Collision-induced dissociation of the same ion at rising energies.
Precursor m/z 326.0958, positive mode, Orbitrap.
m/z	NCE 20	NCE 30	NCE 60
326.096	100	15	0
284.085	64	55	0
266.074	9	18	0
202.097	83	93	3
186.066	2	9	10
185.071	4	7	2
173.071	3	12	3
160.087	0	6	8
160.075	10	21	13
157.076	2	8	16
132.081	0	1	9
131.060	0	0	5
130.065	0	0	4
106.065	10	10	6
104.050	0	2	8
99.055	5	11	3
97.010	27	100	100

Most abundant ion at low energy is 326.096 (C17H16N3O2S+); at high energy it is 97.010 (C5H5S+).
Question: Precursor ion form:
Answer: [M+H]+
Question: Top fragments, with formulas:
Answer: 284.085 C15H14N3OS+, 266.074 C15H12N3S+, 202.097 C11H12N3O+, 160.075 C10H10NO+, 106.065 C7H8N+, 97.010 C5H5S+
Question: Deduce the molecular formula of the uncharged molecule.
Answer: C17H15N3O2S
Question: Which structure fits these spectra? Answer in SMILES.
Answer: O=C1CC(c2noc(Cc3cccs3)n2)CN1c1ccccc1
